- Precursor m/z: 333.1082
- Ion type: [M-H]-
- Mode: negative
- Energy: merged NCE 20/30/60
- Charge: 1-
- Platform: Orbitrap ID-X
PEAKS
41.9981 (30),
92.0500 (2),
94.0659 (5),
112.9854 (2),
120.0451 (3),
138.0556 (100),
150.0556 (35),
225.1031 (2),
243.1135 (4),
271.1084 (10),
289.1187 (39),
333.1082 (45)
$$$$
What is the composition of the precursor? C16H17N2O6-. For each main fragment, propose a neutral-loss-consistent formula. 289.1187 C15H17N2O4-; 271.1084 C15H15N2O3-; 243.1135 C14H15N2O2-; 150.0556 C8H8NO2-; 138.0556 C7H8NO2-; 120.0451 C7H6NO-; 94.0659 C6H8N-; 41.9981 CNO-. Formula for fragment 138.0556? C7H8NO2-. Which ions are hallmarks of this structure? 41.9981 = cyanate. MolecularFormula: C16H18N2O6. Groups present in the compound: carboxylic acid, amide, methoxy, primary amine, benzene ring. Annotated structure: COc1cccc(C(=O)NC2CC(N)(C(=O)O)C3C(C(=O)O)C23)c1.
